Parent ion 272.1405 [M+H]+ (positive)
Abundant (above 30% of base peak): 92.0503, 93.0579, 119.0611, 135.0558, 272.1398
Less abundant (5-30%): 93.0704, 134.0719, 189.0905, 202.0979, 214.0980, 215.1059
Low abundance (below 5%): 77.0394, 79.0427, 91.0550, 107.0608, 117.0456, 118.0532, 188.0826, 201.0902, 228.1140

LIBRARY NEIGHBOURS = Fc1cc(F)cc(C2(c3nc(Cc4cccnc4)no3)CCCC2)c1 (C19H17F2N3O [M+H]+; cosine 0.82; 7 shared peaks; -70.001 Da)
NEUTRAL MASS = 271.1321
CANDIDATE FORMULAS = C9H19F2N3O4 (-4.2 ppm), C15H17N3O2 (+4.2 ppm), C12H21ClF3N (+6.5 ppm); 19 CHNOPSFCl formulas within 10 ppm
FORMULA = C15H17N3O2
FRAGMENTS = 214.0980 C12H12N3O+, 202.0979 C11H12N3O+, 135.0558 C7H7N2O+, 134.0719 C7H8N3+, 119.0611 C7H7N2+, 93.0704 C7H9+, 93.0579 C6H7N+, 92.0503 C6H6N+
GROUPS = pyridine
SMILES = CC1(c2nc(Cc3cccnc3)no2)CC2CCC1O2
INSTRUMENT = Bruker timsTOF Pro 2
COLLISION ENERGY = 40 eV
